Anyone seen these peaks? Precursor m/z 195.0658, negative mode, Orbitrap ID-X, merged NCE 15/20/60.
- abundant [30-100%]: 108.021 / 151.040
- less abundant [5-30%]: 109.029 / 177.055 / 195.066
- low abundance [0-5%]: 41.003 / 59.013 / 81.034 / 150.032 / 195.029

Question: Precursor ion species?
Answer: [M-H]-
Question: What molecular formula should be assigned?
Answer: C10H12O4
Question: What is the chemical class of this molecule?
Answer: Carbonyl compounds
Question: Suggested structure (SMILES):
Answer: CC(O)CC(=O)c1cc(O)ccc1O
